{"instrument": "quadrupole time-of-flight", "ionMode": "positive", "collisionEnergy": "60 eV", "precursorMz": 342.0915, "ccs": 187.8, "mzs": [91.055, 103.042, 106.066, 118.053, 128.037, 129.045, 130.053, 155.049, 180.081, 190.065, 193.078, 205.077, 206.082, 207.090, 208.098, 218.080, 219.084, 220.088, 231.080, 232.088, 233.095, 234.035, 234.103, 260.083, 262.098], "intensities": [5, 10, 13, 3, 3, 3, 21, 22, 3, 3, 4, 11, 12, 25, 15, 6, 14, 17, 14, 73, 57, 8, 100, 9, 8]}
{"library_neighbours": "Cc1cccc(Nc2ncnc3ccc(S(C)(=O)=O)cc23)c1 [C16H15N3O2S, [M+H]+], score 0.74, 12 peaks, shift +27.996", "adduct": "[M+H]+", "formula": "C17H15N3O3S", "fragments": "234.103 C15H12N3+, 232.088 C15H10N3+, 220.088 C14H10N3+, 130.053 C8H6N2+, 106.066 C7H8N+", "groups": "sulfone; aniline nitrogen; benzene ring; pyrimidine", "smiles": "CS(=O)(=O)c1ccc2ncnc(Nc3ccc4c(c3)COC4)c2c1"}
